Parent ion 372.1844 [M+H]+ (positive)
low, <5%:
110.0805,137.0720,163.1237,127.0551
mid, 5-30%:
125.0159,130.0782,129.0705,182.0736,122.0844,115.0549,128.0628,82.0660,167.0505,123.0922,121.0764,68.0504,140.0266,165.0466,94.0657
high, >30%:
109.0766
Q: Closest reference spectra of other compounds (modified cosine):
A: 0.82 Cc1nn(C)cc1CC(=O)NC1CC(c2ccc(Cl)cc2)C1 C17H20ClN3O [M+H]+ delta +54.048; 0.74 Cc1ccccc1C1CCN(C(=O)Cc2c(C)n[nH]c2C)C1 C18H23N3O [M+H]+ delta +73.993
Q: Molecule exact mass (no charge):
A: 371.1764
Q: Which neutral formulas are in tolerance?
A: C21H26ClN3O (+1.8 ppm), C16H31F2NO2S2 (+1.9 ppm), C13H27F2N5O3S (-8.5 ppm); 54 CHNOPSFCl formulas within 10 ppm
Q: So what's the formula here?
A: C21H26ClN3O
Q: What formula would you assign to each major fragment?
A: 130.0782 C10H10+, 125.0159 C7H6Cl+, 109.0766 C6H9N2+
Q: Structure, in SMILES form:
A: Cc1nn(CC2CC2)c(C)c1CC(=O)NC1(c2ccc(Cl)cc2)CC1C
Q: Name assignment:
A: N-[1-(4-chlorophenyl)-2-methylcyclopropyl]-2-[1-(cyclopropylmethyl)-3,5-dimethyl-1H-pyrazol-4-yl]acetamide
Q: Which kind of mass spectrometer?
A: Bruker timsTOF Pro 2
Q: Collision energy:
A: 60 eV
Q: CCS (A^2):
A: 194.8
